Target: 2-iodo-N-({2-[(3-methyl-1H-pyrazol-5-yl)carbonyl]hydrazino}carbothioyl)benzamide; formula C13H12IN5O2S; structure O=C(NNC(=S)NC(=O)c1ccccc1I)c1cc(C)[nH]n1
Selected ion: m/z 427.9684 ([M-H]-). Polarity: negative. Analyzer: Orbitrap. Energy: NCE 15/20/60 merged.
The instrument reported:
57.9751 15
81.0453 7
126.9044 100
149.0463 23
181.0182 31
270.9373 7
393.9800 2
